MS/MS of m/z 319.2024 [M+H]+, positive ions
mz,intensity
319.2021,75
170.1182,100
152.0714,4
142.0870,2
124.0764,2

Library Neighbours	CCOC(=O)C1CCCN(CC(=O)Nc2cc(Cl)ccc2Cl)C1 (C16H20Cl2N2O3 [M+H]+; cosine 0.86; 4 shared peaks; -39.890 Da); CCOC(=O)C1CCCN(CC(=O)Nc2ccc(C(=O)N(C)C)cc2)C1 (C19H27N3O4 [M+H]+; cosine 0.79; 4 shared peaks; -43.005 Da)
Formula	C18H26N2O3
Precursor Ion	C18H27N2O3+
Fragments	170.1182 C9H16NO2+; 152.0714 C8H10NO2+
Smiles	CCOC(=O)C1CCCN(CC(=O)Nc2cc(C)cc(C)c2)C1
Instrument	Bruker timsTOF Pro 2
Collision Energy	20 eV
Ccs	185.7
